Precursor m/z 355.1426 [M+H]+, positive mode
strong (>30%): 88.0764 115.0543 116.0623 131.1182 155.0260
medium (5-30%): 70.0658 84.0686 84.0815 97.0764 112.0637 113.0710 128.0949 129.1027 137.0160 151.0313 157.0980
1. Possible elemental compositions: C17H23ClN2O4 (+1.9 ppm), C9H21F3N4O7 (-2.6 ppm), C15H28ClFN2S2 (-3.7 ppm), C13H21F3N4O2S (+4.5 ppm), C8H19F5N8S (-5.7 ppm); 75 CHNOPSFCl formulas within 10 ppm
2. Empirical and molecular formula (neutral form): C17H23ClN2O4
3. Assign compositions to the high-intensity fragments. 155.0260 C8H8ClO+; 131.1182 C6H15N2O+; 116.0623 C9H8+
4. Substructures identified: carboxylic acid; amide; alcohol; tertiary amine; benzene ring; piperazine; aryl chloride
5. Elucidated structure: CC(CC(=O)N1CCN(CCO)CC1)(C(=O)O)c1ccc(Cl)cc1
6. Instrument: Bruker timsTOF Pro 2
7. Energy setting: 60 eV
8. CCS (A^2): 184.3
